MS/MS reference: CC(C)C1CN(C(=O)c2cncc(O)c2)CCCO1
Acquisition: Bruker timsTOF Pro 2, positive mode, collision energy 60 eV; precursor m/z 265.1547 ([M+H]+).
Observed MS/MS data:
ProductMz:
78.0344 94.0297 95.0373 96.0451 108.0454 109.0531 124.0400 151.0516
rel_int:
160 253 613 999 71 93 691 127
CCS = 166.5
